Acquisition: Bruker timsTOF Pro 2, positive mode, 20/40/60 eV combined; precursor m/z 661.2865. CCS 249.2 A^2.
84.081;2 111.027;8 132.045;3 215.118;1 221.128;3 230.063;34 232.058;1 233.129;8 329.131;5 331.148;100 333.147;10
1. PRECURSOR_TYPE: [2M+H]+
2. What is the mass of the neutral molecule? 330.1402
3. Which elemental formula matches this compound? C18H22N2O2S
4. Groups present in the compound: amide, alcohol, aniline nitrogen, benzene ring, piperidine, thiophene
5. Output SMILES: C1CCC(O)CN1C(=O)c1cccc(NCc2ccc(C)s2)c1
6. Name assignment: 1-(3-{[(5-methylthiophen-2-yl)methyl]amino}benzoyl)piperidin-3-ol
